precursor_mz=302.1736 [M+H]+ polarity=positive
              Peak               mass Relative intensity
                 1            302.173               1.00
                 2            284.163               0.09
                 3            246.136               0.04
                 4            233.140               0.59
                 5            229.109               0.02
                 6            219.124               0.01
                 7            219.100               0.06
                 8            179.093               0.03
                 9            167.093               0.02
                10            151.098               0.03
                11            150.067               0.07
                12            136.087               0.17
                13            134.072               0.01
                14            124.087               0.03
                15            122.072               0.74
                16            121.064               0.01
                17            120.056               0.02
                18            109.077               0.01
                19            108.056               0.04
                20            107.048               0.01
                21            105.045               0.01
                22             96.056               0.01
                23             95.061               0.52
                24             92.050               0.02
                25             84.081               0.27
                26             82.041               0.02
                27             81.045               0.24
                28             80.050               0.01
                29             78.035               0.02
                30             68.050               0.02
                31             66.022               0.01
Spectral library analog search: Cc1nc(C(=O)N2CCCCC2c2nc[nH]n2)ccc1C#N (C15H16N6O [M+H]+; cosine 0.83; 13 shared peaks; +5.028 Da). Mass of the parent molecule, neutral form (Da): 301.1651. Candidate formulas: C16H22F3NO (+3.2 ppm), C14H19N7O (+4.0 ppm), C11H23N7OS (-7.2 ppm); 20 CHNOPSFCl formulas within 10 ppm. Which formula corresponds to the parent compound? C14H19N7O. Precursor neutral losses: H2O (water) to 284.163. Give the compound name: N,4-dimethyl-6-[2-(1H-1,2,4-triazol-3-yl)piperidine-1-carbonyl]pyrimidin-2-amine. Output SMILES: CNc1nc(C)cc(C(=O)N2CCCCC2c2nc[nH]n2)n1. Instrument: Bruker timsTOF Pro 2. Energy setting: 20/40/60 eV combined.
